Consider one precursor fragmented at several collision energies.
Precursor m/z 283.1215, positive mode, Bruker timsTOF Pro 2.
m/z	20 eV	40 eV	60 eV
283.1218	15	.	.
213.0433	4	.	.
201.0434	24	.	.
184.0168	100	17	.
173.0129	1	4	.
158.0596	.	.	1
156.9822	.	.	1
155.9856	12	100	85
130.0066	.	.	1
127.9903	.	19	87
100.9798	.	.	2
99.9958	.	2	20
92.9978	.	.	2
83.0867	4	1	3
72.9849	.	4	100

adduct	[M+H-H2O]+
fragments	201.0434 C8H10ClN2O2+, 184.0168 C8H7ClNO2+, 155.9856 C6H3ClNO2+, 127.9903 C5H3ClNO+, 99.9958 C4H3ClN+
formula	C14H21ClN2O3
smiles	CCOc1ncc(C(=O)NCC(C)(O)C(C)C)cc1Cl
